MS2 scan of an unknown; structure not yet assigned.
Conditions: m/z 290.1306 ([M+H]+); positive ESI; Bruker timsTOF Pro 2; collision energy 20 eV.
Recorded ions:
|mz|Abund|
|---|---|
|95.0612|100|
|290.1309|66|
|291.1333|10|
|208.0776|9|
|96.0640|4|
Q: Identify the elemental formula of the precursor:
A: C15H17FN3O2+
Q: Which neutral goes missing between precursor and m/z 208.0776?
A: C4H6N2
Q: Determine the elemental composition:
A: C15H16FN3O2
Q: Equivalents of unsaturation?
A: 9
Q: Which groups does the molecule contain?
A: carboxylic acid, aniline nitrogen, benzene ring, imidazole, aryl fluoride
Q: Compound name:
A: 6-fluoro-1-[(1-methyl-1H-imidazol-2-yl)methyl]-1,2,3,4-tetrahydroquinoline-3-carboxylic acid
Q: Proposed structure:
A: Cn1ccnc1CN1CC(C(=O)O)Cc2cc(F)ccc21
